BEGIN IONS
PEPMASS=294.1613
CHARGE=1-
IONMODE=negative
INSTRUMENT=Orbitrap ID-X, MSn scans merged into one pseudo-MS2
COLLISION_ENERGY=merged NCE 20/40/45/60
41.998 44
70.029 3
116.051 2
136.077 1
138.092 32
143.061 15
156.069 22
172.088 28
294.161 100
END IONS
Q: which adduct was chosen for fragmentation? [M-H]-. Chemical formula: C18H21N3O. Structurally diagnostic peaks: 41.998 = cyanate. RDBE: 10. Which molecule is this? N-{[4-(1H-imidazol-4-yl)phenyl]methyl}spiro[2.4]heptane-1-carboxamide. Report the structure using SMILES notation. O=C(NCc1ccc(-c2cnc[nH]2)cc1)C1CC12CCCC2.
